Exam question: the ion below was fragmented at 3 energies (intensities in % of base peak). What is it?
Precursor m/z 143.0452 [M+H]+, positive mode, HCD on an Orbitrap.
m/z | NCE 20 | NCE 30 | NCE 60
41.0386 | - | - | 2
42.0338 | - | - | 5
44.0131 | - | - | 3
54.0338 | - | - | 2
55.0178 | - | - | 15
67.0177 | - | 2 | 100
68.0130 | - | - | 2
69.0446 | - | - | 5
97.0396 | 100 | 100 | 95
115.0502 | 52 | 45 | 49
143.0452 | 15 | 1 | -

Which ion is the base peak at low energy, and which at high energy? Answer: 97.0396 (C4H5N2O+) and 67.0177 (C4H3O+), respectively.
formula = C5H6N2O3
smiles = O=C(O)CC1=NNC(=O)C1
